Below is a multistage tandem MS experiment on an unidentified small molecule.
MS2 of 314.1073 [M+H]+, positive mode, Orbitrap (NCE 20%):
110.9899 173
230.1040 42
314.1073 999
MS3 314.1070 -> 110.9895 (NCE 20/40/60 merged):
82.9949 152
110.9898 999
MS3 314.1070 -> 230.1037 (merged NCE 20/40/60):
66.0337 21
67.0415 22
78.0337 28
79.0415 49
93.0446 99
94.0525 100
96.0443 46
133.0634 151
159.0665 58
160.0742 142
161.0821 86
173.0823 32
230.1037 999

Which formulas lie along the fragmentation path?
C15H16N5OS+ -(C10H13N5)-> C5H3OS+
C15H16N5OS+ -(C4H4S)-> C11H12N5O+
formula	C15H15N5OS
smiles	O=C(c1cccs1)N1CCN(c2nnc3ccccn23)CC1
name	1-(THIOPHENE-2-CARBONYL)-4-{[1,2,4]TRIAZOLO[4,3-A]PYRIDIN-3-YL}PIPERAZINE
